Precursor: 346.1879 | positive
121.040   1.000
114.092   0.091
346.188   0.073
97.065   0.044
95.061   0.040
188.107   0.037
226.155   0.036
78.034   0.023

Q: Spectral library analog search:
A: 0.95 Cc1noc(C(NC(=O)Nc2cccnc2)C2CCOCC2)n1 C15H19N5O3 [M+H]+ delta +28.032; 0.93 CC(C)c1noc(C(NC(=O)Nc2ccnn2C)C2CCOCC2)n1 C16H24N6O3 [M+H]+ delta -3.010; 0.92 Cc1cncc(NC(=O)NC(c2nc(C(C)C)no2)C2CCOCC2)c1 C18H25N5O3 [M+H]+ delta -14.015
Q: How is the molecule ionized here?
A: [M+H]+
Q: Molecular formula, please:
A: C17H23N5O3
Q: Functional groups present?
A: urea; pyridine
Q: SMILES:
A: CC(C)c1noc(C(NC(=O)Nc2cccnc2)C2CCOCC2)n1
Q: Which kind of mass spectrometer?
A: Bruker timsTOF Pro 2
Q: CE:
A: stepped 20/40/60 eV
Q: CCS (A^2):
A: 192.9
